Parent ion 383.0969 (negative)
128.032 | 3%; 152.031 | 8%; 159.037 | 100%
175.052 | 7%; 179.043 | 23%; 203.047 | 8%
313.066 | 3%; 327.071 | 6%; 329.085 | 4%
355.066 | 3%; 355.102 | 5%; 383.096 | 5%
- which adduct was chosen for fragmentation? [M-H]-
- What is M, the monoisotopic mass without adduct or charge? 384.1034
- Formula: C19H14F2N4O3
- Name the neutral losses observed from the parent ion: CO (carbon monoxide) to 355.102
- Tentative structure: CC1Oc2ccc(NC(=O)c3ccn(-c4ccc(F)cc4F)n3)cc2NC1=O
- Instrument: Bruker timsTOF Pro 2
- Which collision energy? 40 eV
- CCS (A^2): 196.8
